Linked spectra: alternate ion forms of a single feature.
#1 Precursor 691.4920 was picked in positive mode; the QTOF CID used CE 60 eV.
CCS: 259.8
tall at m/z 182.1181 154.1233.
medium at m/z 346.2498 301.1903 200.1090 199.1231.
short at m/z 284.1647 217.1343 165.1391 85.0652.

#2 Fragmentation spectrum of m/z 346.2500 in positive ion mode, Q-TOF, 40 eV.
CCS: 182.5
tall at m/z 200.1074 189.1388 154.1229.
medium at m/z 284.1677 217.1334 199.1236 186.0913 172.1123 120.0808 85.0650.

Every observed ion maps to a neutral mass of 345.2424 from 691.4920 as [2M+H]+; 345.2427 from 346.2500 as [M+H]+.
Empirical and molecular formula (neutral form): C20H31N3O2. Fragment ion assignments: from the [M+H]+ precursor, 200.1074 C13H14NO+, 199.1236 C13H15N2+, 189.1388 C12H17N2+, 154.1229 C9H16NO+, 85.0650 C5H9O+. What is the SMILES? Cc1cc(CN(C)C)cc(NC(=O)C2CCCN2C(=O)C(C)(C)C)c1.
